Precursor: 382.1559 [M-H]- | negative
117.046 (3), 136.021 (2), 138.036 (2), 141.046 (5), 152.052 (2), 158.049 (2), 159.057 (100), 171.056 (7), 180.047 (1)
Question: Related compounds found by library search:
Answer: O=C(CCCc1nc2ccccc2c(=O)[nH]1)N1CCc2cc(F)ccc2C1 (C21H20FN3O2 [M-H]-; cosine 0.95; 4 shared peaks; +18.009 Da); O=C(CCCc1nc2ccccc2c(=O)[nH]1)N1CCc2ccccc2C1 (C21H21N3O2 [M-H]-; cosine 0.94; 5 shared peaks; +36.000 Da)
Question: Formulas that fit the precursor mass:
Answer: C14H27F2N5OS2 (+1.7 ppm), C21H22FN3O3 (-3.5 ppm), C15H30ClN3O4S (-3.6 ppm), C20H27ClFNO3 (-8.3 ppm); 84 CHNOPSFCl formulas within 10 ppm
Question: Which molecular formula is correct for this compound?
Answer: C21H22FN3O3
Question: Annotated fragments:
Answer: 171.056 C10H7N2O-, 159.057 C9H7N2O-, 141.046 C9H5N2-
Question: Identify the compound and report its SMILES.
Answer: c1(CCCC(=O)N(C)Cc2ccc(OC)c(F)c2)nc2ccccc2c(=O)[nH]1
Question: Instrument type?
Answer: Bruker timsTOF Pro 2
Question: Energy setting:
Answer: 60 eV
Question: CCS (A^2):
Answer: 189.9
